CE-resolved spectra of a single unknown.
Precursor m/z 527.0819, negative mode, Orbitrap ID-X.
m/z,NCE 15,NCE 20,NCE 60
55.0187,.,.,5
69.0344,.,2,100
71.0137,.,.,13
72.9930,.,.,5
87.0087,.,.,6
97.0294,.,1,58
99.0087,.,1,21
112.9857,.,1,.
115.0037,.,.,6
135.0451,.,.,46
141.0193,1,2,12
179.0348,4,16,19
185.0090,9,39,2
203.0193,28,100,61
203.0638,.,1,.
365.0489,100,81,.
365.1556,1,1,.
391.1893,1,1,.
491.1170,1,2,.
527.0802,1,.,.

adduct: [M-H]-
fragments: 365.0489 C16H13O10-, 203.0193 C7H7O7-, 185.0090 C7H5O6-, 179.0348 C9H7O4-, 141.0193 C6H5O4-, 135.0451 C8H7O2-, 99.0087 C4H3O3-, 97.0294 C5H5O2-
formula: C25H20O13
smiles: O=C(C=Cc1ccc(O)c(O)c1)OC1C=C(C(=O)O)OC(C(=O)O)C1OC(=O)C=Cc1ccc(O)c(O)c1
name: (2S,3R,4R)-3,4-bis[[(E)-3-(3,4-dihydroxyphenyl)prop-2-enoyl]oxy]-3,4-dihydro-2H-pyran-2,6-dicarboxylic acid
reported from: Ipomoea batatas
